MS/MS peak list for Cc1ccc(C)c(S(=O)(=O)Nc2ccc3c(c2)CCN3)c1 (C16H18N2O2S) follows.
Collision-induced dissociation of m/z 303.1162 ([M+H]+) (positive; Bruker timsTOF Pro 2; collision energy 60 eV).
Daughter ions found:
107.073(1.00), 106.066(0.99), 133.077(0.31), 134.084(0.10), 79.055(0.08), 105.045(0.06), 80.050(0.06), 116.050(0.06)
